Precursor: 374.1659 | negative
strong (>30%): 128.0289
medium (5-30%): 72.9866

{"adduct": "[M-H]-", "candidate_formulas": "C18H25N5O2S (+0.7 ppm), C15H32ClFNO4P (-2.6 ppm), C23H22FN3O (-4.0 ppm), C11H25F3N7O2P (-7.4 ppm); 71 CHNOPSFCl formulas within 10 ppm", "formula": "C18H25N5O2S", "groups": "alcohol, tertiary amine, urea, benzene ring, piperidine", "smiles": "c1(CC)nnc(NC(=O)NC2CN(Cc3ccccc3)CCC2CO)s1", "instrument": "Bruker timsTOF Pro 2", "collision_energy": "40 eV", "ccs": "201.7"}
